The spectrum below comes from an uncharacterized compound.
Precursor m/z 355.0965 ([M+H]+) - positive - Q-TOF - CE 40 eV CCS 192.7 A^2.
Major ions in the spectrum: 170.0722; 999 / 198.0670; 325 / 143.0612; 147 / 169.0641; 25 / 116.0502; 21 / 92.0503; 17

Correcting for [M+H]+, the parent compound comes out at 355.0965 - 1.0073 = 354.0892 Da.
Mass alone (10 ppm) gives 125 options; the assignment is C18H15ClN4O2, error +2.5 ppm, RDBE 13.
Candidate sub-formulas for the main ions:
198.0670 C11H8N3O+, loss of C7H8ClNO
170.0722 C10H8N3+, loss of C8H8ClNO2
Structural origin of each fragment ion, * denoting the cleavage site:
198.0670 *C(=O)c1cccc(Nc2cnccn2)c1
170.0722 *c1cccc(Nc2cnccn2)c1
Confirmed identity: N-(4-chloro-2-methoxyphenyl)-3-[(pyrazin-2-yl)amino]benzamide, C18H15ClN4O2, COc1cc(Cl)ccc1NC(=O)c1cccc(Nc2cnccn2)c1
